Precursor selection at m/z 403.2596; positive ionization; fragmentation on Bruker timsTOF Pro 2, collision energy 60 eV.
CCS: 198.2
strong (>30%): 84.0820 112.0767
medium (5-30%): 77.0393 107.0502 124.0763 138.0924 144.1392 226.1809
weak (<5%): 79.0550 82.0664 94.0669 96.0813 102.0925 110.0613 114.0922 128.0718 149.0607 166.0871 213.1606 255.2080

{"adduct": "[M+H]+", "neutral_mass": "402.2519", "precursor_ion": "C23H35N2O4+", "formula": "C23H34N2O4", "rdbe": "8", "smiles": "CC(C)OC1CCN(C(=O)C2CCCN(C(=O)CCOc3ccccc3)C2)CC1"}
